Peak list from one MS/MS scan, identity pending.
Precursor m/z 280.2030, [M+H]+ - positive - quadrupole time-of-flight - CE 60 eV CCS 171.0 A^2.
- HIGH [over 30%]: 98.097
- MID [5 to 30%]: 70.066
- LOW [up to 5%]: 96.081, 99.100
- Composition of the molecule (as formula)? C15H25N3O2
- SMILES: C1CCC(CCO)N(Cc2nc(C3CCCC3)no2)C1
